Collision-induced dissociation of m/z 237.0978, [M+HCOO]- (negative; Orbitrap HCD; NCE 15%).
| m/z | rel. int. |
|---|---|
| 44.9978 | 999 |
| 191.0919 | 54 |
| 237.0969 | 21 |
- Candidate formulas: C8H16O5 (-0.9 ppm)
- What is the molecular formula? C8H16O5
- Determine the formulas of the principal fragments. 191.0919 C8H15O5-
- Name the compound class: Organic oxygen compounds > Organooxygen compounds > Carbohydrates and carbohydrate conjugates
- Annotated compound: Pro-xylane
- 2D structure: CC(O)CC1OCC(O)C(O)C1O
